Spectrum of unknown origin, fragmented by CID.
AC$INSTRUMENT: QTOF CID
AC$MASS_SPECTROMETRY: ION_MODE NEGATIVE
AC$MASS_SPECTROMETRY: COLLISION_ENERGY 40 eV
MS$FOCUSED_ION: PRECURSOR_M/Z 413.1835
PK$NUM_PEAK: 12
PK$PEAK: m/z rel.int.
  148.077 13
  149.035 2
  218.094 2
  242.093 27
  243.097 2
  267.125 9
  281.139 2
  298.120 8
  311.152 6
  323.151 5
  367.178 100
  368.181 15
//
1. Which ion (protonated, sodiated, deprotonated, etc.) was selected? [M+HCOO]-
2. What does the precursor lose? CH2O2 (formic acid from the adduct) to 367.178
3. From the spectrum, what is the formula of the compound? C20H24N4O3
4. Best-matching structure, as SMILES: C1COCCN1c1cccc(CNC(=O)c2cccc(NC(=O)CC)c2)n1
5. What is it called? N-{[6-(morpholin-4-yl)pyridin-2-yl]methyl}-3-propanamidobenzamide
